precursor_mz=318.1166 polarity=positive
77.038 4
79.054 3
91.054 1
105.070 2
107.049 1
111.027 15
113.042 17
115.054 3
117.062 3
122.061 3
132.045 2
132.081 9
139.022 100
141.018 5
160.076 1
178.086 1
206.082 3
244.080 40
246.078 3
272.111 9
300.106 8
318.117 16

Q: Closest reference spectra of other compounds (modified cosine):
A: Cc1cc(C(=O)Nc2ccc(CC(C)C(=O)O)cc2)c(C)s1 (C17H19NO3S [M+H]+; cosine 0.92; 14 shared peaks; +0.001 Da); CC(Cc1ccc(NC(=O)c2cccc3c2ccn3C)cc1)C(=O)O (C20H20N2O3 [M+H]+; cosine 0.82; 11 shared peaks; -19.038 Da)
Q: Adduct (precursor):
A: [M+H]+
Q: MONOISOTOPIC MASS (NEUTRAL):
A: 317.1086
Q: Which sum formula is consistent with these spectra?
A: C17H19NO3S
Q: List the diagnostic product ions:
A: 77.038 = phenyl
Q: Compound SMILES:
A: Cc1scc(C(=O)Nc2ccc(CC(C)C(=O)O)cc2)c1C
Q: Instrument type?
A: Bruker timsTOF Pro 2
Q: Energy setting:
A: stepped 20/40/60 eV
Q: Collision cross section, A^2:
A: 179.9
